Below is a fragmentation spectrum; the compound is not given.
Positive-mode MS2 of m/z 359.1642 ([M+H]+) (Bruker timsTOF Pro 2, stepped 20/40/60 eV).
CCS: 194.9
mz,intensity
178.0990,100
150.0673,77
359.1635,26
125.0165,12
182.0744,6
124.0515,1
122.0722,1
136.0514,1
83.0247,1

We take [M+H]+, so the intact neutral weighs 359.1642 - 1.0073 = 358.1569 Da.
Elemental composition C19H23ClN4O (+2.5 ppm, RDBE 10), picked from 73 formulas within 10 ppm.
Fragment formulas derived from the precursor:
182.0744 C10H13ClN+, loss of C9H11N3O
125.0165 C7H6Cl+, loss of C12H18N4O; chlorobenzyl
Assign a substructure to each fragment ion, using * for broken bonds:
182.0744 *N(Cc1ccc(Cl)cc1)C1CC1
125.0165 *Cc1ccc(Cl)cc1
With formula C19H23ClN4O, the structure that explains the spectrum is Cn1nc(C2CCC2)cc1NC(=O)N(Cc1ccc(Cl)cc1)C1CC1.
